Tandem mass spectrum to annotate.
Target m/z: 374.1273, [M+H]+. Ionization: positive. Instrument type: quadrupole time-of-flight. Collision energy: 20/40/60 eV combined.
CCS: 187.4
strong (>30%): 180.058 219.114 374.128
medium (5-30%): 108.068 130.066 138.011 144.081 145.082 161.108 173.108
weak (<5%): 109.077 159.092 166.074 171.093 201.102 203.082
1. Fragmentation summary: 219.114 C12H15N2O2+, 180.058 C10H11ClN+, 173.108 C11H13N2+
2. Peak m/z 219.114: C12H15N2O2+
3. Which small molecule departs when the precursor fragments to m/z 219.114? C7H6ClNO
4. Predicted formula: C19H20ClN3O3
5. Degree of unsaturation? 11
6. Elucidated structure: O=C(CO)Nc1cccc(NC2CCCN(c3ccccc3Cl)C2=O)c1
